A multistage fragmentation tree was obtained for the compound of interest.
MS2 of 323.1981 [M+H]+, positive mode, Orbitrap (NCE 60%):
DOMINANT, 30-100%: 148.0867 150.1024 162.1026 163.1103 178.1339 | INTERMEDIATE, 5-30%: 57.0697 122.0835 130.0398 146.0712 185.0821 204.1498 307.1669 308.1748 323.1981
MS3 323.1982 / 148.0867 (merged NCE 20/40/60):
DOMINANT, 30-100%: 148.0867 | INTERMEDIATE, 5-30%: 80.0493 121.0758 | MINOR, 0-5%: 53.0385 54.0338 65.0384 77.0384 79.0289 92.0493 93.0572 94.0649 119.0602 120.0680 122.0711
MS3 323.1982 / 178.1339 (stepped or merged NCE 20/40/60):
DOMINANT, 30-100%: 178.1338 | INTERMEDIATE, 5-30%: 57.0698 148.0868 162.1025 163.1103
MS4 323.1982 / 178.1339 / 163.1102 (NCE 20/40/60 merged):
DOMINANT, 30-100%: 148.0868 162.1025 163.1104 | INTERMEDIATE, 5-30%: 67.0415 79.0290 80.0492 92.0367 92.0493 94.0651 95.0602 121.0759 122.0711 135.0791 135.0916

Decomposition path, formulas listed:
C18H23N6+, minus C10H13N3 gives C8H10N3+
C18H23N6+, minus C8H7N3 gives C10H16N3+, minus CH3 gives C9H13N3+
Formula: C18H22N6
Smiles: CC(C)(C)c1ccc(N2CCN(c3ccc(C#N)nc3)CC2)nn1
